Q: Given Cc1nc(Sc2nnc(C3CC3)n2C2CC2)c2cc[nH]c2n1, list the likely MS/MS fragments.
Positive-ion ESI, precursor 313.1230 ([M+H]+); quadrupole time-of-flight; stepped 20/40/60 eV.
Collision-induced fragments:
strong (>30%): 132.056 313.124
medium (5-30%): 91.030 92.038 105.045 106.041 147.067 214.109
